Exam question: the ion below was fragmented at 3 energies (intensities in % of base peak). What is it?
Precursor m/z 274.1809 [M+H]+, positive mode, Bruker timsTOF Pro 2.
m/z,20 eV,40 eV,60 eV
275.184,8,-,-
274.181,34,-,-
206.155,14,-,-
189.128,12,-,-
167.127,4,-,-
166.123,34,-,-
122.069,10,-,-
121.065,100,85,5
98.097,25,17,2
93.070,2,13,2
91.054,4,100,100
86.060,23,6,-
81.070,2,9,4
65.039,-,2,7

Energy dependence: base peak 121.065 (C8H9O+) at low CE -> 91.054 (C7H7+) at high CE.
What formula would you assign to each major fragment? 206.155 C13H20NO+, 189.128 C13H17O+, 166.123 C10H16NO+, 121.065 C8H9O+, 98.097 C6H12N+, 93.070 C7H9+, 91.054 C7H7+, 86.060 C4H8NO+
Which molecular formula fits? C17H23NO2
Structure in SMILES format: c1cccc(C2(CNC(=O)C3CC3)CCCC2)c1OC
